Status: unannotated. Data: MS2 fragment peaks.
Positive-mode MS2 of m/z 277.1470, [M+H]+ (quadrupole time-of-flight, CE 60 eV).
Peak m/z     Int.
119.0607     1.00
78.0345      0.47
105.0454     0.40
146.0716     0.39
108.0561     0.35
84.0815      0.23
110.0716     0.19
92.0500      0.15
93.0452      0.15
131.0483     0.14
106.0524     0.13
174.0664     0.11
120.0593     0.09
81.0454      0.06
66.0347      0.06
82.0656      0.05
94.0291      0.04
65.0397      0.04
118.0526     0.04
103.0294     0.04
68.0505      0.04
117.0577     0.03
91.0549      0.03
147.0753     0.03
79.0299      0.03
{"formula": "C14H17FN4O", "smiles": "Cc1cc2ncc(C(=O)N3CCC(C)(F)C3)c(C)n2n1"}
